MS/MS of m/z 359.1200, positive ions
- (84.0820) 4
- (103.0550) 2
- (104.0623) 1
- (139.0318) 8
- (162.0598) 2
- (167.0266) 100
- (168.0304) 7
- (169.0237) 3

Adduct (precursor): [M+H]+
What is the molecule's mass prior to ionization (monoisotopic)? 358.1118
Composition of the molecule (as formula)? C16H23ClN2O3S
Which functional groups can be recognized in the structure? amide, sulfonamide, benzene ring, piperidine, aryl chloride
Identify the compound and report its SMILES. Cc1cc(Cl)c(C(=O)N(C)C2CCN(S(C)(=O)=O)CC2)cc1C
MS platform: Bruker timsTOF Pro 2
Which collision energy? 40 eV
Collision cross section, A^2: 184.7
